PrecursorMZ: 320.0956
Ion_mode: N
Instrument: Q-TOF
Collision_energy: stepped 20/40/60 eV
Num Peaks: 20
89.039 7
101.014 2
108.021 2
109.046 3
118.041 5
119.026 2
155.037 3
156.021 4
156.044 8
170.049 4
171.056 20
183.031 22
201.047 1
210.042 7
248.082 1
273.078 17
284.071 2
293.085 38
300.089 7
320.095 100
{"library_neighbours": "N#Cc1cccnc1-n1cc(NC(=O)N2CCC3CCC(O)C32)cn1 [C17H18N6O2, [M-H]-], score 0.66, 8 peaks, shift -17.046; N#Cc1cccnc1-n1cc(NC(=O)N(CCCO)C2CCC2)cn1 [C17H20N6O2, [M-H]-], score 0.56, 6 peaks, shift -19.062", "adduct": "[M-H]-", "formula": "C17H12FN5O", "neutral_losses": "FH (hydrogen fluoride) to 300.089, CHN (hydrogen cyanide) to 293.085", "smiles": "Cc1ccc(C(=O)Nc2cnn(-c3ncccc3C#N)c2)c(F)c1"}
